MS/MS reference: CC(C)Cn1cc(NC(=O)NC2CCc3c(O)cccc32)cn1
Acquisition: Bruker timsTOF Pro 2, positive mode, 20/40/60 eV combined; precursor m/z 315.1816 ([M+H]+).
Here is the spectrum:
"77.039","3"
"79.055","4"
"82.041","3"
"103.055","3"
"105.070","17"
"110.035","64"
"127.062","12"
"133.065","59"
"166.098","52"
"183.125","9"
"259.119","7"
"315.182","100"
Ion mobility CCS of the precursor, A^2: 184.8
